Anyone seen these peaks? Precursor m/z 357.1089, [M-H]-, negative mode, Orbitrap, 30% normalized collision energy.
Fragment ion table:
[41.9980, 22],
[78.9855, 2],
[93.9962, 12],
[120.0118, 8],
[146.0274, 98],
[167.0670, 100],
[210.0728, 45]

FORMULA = C16H20F2N2O3S
GROUPS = amide, sulfonamide, benzene ring, aryl fluoride
SMILES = CC1(c2ccc(F)c(F)c2)CC1C(=O)NC1CC(NS(C)(=O)=O)C1
